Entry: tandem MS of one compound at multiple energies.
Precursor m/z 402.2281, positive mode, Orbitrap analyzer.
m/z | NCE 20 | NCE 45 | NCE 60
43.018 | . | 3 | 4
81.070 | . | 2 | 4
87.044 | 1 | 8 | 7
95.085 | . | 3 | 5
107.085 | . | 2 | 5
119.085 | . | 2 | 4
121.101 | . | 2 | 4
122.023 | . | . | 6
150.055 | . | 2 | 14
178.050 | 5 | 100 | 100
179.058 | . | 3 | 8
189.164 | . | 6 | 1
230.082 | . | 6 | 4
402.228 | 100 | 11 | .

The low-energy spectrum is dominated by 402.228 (C23H32NO5+), the high-energy spectrum by 178.050 (C9H8NO3+).
Question: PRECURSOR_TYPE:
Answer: [M+H]+
Question: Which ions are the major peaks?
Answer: 178.050 C9H8NO3+, 150.055 C8H8NO2+
Question: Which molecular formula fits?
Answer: C23H31NO5
Question: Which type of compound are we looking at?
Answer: Organoheterocyclic compounds > Isoindoles and derivatives > Isoindolines
Question: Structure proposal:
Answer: CC1CCC2C(C)(C)C(O)C(O)CC2(C)C12Cc1c(O)cc3c(c1O2)CNC3=O
Question: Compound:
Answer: Chartarlactam J
